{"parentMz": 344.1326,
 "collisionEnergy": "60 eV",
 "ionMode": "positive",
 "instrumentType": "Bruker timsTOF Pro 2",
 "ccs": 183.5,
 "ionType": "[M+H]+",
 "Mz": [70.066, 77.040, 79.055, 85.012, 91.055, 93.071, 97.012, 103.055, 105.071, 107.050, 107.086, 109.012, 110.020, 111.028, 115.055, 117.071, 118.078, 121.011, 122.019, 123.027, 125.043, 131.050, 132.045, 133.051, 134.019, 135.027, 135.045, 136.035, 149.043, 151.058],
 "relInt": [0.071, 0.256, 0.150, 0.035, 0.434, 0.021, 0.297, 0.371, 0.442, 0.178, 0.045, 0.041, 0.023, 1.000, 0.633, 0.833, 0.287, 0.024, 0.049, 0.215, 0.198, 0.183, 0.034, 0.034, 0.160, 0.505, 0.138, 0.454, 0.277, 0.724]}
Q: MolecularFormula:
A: C19H21NO3S
Q: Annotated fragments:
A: 151.058 C9H11S+; 135.027 C8H7S+; 117.071 C9H9+; 115.055 C9H7+; 111.028 C6H7S+
Q: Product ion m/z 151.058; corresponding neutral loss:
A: C10H11NO3
Q: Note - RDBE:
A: 10
Q: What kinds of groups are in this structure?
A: carboxylic acid, amide, benzene ring, pyrrolidine, thiophene
Q: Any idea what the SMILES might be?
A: Cc1ccc(C2CCCN2C(=O)CCc2ccc(C(=O)O)cc2)s1
